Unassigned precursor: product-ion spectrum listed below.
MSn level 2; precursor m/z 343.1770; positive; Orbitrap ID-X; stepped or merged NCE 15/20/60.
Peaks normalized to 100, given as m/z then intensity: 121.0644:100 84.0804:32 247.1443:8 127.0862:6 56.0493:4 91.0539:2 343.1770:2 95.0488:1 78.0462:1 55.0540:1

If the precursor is [M+H]+, then M = 343.1770 - 1.0073 = 342.1697 Da.
There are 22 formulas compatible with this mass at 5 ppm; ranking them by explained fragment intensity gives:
C11H22N10OS -0.4 ppm, 100%
C18H22N4O3 +1.6 ppm, 100%
C15H23FN4O4 -1.8 ppm, 100%
C16H27N2O4P -3.3 ppm, 100%
Result: C18H22N4O3 (+1.6 ppm, RDBE 10). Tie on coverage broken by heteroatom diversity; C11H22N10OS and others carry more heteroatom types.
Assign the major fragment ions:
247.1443 C14H19N2O2+, loss of C4H4N2O
127.0862 C6H11N2O+, loss of C12H12N2O2
121.0644 C8H9O+, loss of C10H14N4O2; methoxybenzyl
84.0804 C5H10N+, loss of C13H13N3O3; tetrahydropyridinium (piperidine type)
56.0493 C3H6N+, loss of C15H17N3O3
Substructures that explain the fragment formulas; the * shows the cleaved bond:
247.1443 *C1CCCN(C(=O)NCc2ccc(OC)cc2)C1
127.0862 *NC(=O)N1CCCC(*)C1
121.0644 *Cc1ccc(OC)cc1
84.0804 *C1CCCN(*)C1
In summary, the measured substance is COc1ccc(CNC(=O)N2CCCC(Oc3cnccn3)C2)cc1, of composition C18H22N4O3.
